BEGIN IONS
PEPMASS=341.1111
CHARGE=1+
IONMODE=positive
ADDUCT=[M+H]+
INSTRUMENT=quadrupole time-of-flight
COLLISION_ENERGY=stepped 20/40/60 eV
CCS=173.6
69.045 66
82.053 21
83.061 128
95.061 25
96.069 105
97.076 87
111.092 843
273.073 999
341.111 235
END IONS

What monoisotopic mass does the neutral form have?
340.1028
Precursor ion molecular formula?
C14H21N4O2S2+
Major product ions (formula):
273.073 C11H17N2O2S2+, 111.092 C6H11N2+, 97.076 C5H9N2+, 96.069 C5H8N2+, 83.061 C4H7N2+, 69.045 C3H5N2+
m/z 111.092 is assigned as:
C6H11N2+
Formula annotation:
C14H20N4O2S2
Proposed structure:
CCN1CCN(S(=O)(=O)c2ccc(C)s2)CC1c1ncc[nH]1
